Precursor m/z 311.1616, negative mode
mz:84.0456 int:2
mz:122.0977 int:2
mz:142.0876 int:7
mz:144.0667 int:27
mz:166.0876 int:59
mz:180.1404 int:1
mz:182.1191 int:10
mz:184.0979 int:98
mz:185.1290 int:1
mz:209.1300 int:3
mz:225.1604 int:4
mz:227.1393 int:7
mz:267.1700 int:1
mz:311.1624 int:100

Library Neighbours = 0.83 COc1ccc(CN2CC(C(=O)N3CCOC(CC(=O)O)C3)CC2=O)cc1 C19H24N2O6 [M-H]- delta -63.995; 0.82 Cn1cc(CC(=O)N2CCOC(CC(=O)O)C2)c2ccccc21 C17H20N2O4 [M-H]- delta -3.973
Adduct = [M-H]-
Neutral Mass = 312.1685
Candidate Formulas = C14H30FO2PS (+0.2 ppm), C15H24N2O5 (+1.1 ppm), C14H29ClO5 (-4.7 ppm); 28 CHNOPSFCl formulas within 10 ppm
Formula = C15H24N2O5
Fragments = 227.1393 C11H19N2O3-, 225.1604 C12H21N2O2-, 209.1300 C11H17N2O2-, 184.0979 C9H14NO3-, 182.1191 C10H16NO2-, 166.0876 C9H12NO2-, 144.0667 C6H10NO3-, 142.0876 C7H12NO2-
Smiles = CC(=O)NC(C(=O)N1CCOC(CC(=O)O)C1)C1CCCC1
Instrument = Bruker timsTOF Pro 2
Collision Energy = 20 eV
Ccs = 175.1
